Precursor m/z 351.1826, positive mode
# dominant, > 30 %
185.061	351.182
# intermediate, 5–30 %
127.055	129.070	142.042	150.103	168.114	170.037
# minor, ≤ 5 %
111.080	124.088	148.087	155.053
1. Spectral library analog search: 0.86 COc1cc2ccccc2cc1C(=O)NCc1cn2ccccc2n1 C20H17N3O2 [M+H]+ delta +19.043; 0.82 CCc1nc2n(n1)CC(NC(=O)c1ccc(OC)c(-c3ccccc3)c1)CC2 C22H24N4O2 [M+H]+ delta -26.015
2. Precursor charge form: [M+H]+
3. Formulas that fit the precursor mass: C17H31FO2S2 (+1.1 ppm), C20H22N4O2 (+3.0 ppm), C10H20F2N10O2 (+4.1 ppm); 45 CHNOPSFCl formulas within 10 ppm
4. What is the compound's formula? C20H22N4O2
5. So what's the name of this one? N-{3-ethyl-5H,6H,7H,8H-[1,2,4]triazolo[4,3-a]pyridin-6-yl}-3-methoxynaphthalene-2-carboxamide
6. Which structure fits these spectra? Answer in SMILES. CCc1nnc2n1CC(NC(=O)c1cc3ccccc3cc1OC)CC2
7. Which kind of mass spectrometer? Bruker timsTOF Pro 2
8. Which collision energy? stepped 20/40/60 eV
9. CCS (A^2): 188.9
